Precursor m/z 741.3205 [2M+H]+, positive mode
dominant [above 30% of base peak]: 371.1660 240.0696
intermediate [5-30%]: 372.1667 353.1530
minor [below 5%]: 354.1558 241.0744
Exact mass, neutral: 370.1562. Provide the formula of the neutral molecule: C17H26N2O5S. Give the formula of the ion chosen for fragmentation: C34H53N4O10S2+. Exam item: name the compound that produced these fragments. 4-[3-hydroxy-4-(hydroxymethyl)piperidine-1-carbonyl]-N-(2-methylpropyl)benzene-1-sulfonamide. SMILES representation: CC(C)CNS(=O)(=O)c1ccc(C(=O)N2CCC(CO)C(O)C2)cc1. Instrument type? Bruker timsTOF Pro 2. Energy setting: 20/40/60 eV combined. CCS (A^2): 264.9.
